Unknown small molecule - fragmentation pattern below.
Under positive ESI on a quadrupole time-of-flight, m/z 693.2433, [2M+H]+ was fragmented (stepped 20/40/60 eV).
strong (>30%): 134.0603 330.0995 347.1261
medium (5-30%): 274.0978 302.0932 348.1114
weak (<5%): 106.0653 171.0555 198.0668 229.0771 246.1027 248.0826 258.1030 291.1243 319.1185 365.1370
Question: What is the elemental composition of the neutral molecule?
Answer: C18H14N6O2
Question: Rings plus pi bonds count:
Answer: 15
Question: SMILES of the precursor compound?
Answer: NC(=O)c1cccc(Cn2nnc3c(cnn3-c3ccccc3)c2=O)c1
